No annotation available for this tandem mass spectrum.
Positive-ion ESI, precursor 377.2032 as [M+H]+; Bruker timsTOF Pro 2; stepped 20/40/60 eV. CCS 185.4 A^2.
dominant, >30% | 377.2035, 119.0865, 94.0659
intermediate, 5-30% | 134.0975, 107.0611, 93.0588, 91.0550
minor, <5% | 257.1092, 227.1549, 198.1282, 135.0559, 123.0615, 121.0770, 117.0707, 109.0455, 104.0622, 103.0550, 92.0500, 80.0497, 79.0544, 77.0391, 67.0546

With [M+H]+ as the ion type, we get M = 377.2032 - 1.0073 = 376.1959.
Of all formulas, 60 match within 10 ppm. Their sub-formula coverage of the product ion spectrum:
C24H25FN2O +2.2 ppm, 100%
C14H26F2N8S -2.6 ppm, 100%
C14H23F3N8O +3.3 ppm, 100%
C17H22F2N8 +6.3 ppm, 100%
Equal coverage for C24H25FN2O and C17H22F2N8 in the MS/MS; the formula we report is C24H25FN2O (+2.2 ppm, RDBE 13).
Assigned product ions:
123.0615 C8H8F+, loss of C16H18N2O
109.0455 C7H6F+, loss of C17H20N2O; fluorobenzyl
The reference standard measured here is N-[(4-ethylphenyl)methyl]-3-(2-fluorophenyl)-N-[(pyridin-3-yl)methyl]propanamide, C24H25FN2O, CCc1ccc(CN(Cc2cccnc2)C(=O)CCc2ccccc2F)cc1.
Isomeric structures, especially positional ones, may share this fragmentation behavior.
